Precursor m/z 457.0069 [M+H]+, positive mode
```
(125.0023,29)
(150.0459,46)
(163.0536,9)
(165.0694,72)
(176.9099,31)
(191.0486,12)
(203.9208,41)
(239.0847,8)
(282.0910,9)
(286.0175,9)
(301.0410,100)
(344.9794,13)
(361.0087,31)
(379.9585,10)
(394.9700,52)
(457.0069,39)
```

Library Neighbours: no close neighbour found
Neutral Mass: 456.0000
Formula: C17H15BrClFN4O3
Fragments: 394.9700 C15H10BrClFN4O+; 379.9585 C15H9BrClFN3O+; 361.0087 C15H11BrFN4O+; 203.9208 C6H4BrClN+
Smiles: Cn1cnc2c(F)c(Nc3ccc(Br)cc3Cl)c(C(=O)NOCCO)cc21
Name: Selumetinib
Instrument: Orbitrap ID-X, MSn scans merged into one pseudo-MS2
Collision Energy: stepped or merged NCE 20/30/40/60
